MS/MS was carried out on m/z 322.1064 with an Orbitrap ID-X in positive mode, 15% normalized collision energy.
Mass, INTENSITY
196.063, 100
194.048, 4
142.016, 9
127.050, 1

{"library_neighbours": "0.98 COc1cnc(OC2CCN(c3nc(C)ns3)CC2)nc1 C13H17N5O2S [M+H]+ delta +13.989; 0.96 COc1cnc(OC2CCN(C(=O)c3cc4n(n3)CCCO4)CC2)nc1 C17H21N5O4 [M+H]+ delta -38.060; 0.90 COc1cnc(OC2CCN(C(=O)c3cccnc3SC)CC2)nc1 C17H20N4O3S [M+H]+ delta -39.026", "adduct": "[M+H]+", "formula": "C14H16ClN5O2", "fragments": "196.063 C9H11ClN3+, 194.048 C9H9ClN3+, 142.016 C5H5ClN3+", "smiles": "COc1cnc(OC2CCN(c3ncc(Cl)cn3)CC2)nc1"}
